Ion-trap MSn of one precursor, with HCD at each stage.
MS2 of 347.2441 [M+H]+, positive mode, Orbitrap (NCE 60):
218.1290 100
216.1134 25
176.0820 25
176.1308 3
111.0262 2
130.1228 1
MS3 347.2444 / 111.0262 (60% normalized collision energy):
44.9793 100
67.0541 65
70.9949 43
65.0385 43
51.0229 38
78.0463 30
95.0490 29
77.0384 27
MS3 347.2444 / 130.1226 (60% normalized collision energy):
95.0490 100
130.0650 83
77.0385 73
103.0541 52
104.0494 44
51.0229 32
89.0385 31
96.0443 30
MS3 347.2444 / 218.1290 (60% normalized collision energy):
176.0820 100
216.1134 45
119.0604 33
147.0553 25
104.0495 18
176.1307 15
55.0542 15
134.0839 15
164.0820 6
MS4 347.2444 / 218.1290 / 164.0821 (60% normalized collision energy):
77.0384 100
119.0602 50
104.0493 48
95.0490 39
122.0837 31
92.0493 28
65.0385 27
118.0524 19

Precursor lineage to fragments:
C19H31N4O2+, minus C12H15N3O gives C7H16NO+
C19H31N4O2+, minus C7H15NO gives C12H16N3O+, minus C4H6 gives C8H10N3O+
1. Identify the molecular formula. C19H30N4O2
2. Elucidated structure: CCC1(C)CN(C(=O)NCc2cc(C)nc(N3CCCC3)c2)CCO1
